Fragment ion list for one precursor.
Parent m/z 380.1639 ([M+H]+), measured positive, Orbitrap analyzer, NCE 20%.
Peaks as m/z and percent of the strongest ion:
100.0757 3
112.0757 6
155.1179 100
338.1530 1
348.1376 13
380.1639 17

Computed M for [M+H]+: 380.1639 - 1.0073 = 379.1566
With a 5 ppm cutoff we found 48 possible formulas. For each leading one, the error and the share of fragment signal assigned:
C18H25N3O4S +0.1 ppm, 100%
C16H19F2N7O2 -0.5 ppm, 100%
C16H27F2N3OS2 +0.7 ppm, 100%
C19H18FN7O +2.5 ppm, 100%
C18H25N3O4S or C16H19F2N7O2? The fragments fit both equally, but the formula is C18H25N3O4S (+0.1 ppm, RDBE 8).
Explaining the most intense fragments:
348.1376 C17H22N3O3S+, loss of methanol (CH4O)
155.1179 C8H15N2O+, loss of C10H11NO3S
112.0757 C6H10NO+, loss of C12H16N2O3S
Candidate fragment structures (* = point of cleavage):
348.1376 *C(=O)c1c(NC(=O)CN2CCCN(C(C)=O)CC2)sc2c1CCC2
155.1179 *CN1CCCN(C(C)=O)CC1
Spectrum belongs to methyl 2-{[(4-acetyl-1,4-diazepan-1-yl)acetyl]amino}-5,6-dihydro-4H-cyclopenta[b]thiophene-3-carboxylate (C18H25N3O4S); structure given as O(C)C(=O)c1c(NC(=O)CN2CCCN(C(C)=O)CC2)sc2c1CCC2.
